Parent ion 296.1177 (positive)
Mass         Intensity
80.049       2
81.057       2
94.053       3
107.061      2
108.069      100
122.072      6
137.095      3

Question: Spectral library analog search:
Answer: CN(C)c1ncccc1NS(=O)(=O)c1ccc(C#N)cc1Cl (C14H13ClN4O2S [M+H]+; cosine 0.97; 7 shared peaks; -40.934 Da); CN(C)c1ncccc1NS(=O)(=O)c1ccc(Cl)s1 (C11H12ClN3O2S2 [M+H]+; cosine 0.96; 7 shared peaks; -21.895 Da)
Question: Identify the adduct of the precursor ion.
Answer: [M+H]+
Question: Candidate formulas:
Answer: C12H23ClNO3P (+0.1 ppm), C12H17N5O2S (+0.4 ppm), C9H15F2N5O4 (+4.1 ppm), C14H18ClN3O2 (+5.7 ppm), C11H22ClN3O2S (-5.8 ppm); 28 CHNOPSFCl formulas within 10 ppm
Question: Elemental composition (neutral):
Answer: C12H17N5O2S
Question: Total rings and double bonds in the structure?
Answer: 7
Question: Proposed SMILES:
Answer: N(C)(C)c1ncccc1NS(=O)(=O)c1cnn(CC)c1
Question: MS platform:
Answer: Bruker timsTOF Pro 2
Question: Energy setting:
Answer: 40 eV
Question: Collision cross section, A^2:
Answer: 164.2
